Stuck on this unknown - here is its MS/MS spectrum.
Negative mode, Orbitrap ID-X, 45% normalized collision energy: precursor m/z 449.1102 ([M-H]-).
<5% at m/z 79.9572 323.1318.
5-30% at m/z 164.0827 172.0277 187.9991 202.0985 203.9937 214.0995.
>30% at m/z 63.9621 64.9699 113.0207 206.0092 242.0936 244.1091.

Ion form [M-H]-; neutral M computed as 449.1102 + 1.0073 = 450.1175.
Taking C20H20F2N4O4S from the 159 candidates at 5 ppm (+0.3 ppm error, RDBE 12).
How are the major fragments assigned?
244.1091 C13H14N3O2-, loss of C7H5F2NO2S
242.0936 C13H12N3O2-, loss of C7H7F2NO2S
206.0092 C7H6F2NO2S-, loss of C13H13N3O2
203.9937 C7H4F2NO2S-, loss of C13H15N3O2
202.0985 C11H12N3O-, loss of C9H7F2NO3S
172.0277 C9H4N2O2-, loss of C11H15F2N2O2S
113.0207 C6H3F2-, loss of C14H16N4O4S
64.9699 HO2S-, loss of C20H18F2N4O2
63.9621 O2S-, loss of C20H19F2N4O2
Pretty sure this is N-[(2,5-DIFLUOROPHENYL)METHYL]-2-METHYL-5-[4-(PYRROLIDINE-1-CARBONYL)-1H-PYRAZOL-5-YL]FURAN-3-SULFONAMIDE, C20H20F2N4O4S, SMILES c1(CNS(=O)(=O)c2cc(-c3[nH]ncc3C(=O)N3CCCC3)oc2C)cc(F)ccc1F.
